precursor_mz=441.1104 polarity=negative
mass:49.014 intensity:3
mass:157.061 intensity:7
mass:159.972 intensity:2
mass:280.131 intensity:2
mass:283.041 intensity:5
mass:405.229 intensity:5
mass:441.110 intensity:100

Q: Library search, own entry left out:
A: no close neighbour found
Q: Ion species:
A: [M-H]-
Q: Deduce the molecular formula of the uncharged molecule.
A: C19H24Cl2N4O4
Q: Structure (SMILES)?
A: COCCN1C(=O)CN(C2CCN(CC(=O)Nc3ccc(Cl)c(Cl)c3)CC2)C1=O
Q: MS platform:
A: Orbitrap ID-X
Q: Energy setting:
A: NCE 20%
